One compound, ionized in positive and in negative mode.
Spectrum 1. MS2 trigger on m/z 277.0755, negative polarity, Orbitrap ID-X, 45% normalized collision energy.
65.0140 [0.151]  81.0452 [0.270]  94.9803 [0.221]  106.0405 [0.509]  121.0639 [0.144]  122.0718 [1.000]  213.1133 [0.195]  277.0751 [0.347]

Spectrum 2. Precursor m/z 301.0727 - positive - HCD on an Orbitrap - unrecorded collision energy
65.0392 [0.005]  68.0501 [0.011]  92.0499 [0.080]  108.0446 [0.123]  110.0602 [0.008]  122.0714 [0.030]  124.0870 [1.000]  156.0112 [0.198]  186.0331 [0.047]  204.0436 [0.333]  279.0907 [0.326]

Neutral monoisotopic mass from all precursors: 278.0828 from 277.0755 as [M-H]-; 278.0835 from 301.0727 as [M+Na]+.
1. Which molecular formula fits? C12H14N4O2S
2. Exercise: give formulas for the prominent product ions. from the [M+Na]+ precursor, 186.0331 C6H8N3O2S+; 156.0112 C6H6NO2S+; 124.0870 C6H10N3+; 122.0714 C6H8N3+; 92.0499 C6H6N+
3. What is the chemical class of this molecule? Benzene and substituted derivatives / Benzenesulfonamides
4. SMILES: Cc1cc(NS(=O)(=O)c2ccc(N)cc2)nc(C)n1
5. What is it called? Sulfisomidine
